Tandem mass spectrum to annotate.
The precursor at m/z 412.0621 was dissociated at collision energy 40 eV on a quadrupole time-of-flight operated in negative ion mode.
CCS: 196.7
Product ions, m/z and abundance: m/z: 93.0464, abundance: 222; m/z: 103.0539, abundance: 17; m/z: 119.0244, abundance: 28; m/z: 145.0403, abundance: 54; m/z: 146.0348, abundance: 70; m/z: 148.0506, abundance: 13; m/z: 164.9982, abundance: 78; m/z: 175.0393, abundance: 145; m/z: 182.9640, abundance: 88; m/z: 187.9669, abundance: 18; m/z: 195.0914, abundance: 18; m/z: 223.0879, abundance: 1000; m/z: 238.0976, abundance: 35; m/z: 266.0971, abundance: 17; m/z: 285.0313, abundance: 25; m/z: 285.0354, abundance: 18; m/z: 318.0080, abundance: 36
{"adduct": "[M-H]-", "fragments": "223.0879 C14H11N2O-, 175.0393 C8H5N3O2-, 93.0464 C5H5N2-", "formula": "C21H17Cl2N3O2", "smiles": "O=C(NC(Cc1ccccc1)C(=O)Nc1cccnc1)c1ccc(Cl)cc1Cl"}
